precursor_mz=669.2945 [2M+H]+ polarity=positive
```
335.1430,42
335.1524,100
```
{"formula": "C19H18N4O2", "instrument": "Bruker timsTOF Pro 2", "collision_energy": "40 eV"}
